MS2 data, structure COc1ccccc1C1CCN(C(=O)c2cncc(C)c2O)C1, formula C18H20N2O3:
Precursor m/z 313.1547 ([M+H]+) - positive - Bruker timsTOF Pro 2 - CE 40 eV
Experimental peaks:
Peak m/z	80.0501	91.0549	92.0503	108.0448	119.0496	121.0651	136.0397	146.0729	161.0966	178.1229
Intensity	2	4	9	7	2	3	100	4	20	16
ion	C5H6N+	C7H7+	C6H6N+	C6H6NO+	C8H7O+	C8H9O+	C7H6NO2+	C10H10O+	C11H13O+	C11H16NO+
Ion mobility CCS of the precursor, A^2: 178.2
